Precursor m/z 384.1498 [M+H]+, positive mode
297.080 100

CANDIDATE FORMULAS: C12H26F4N3O2PS (+1.5 ppm), C13H20F3N5O5 (+2.3 ppm), C19H21N5O2S (+2.4 ppm), C18H23ClFN3O3 (+3.5 ppm); 47 CHNOPSFCl formulas within 5 ppm
FORMULA: C19H21N5O2S
RDBE: 12
SMILES: Cc1ccc(-n2ncc3c(C)nnc(SCC(=O)N4CCOCC4)c32)cc1
INSTRUMENT: Orbitrap ID-X
COLLISION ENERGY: NCE 20
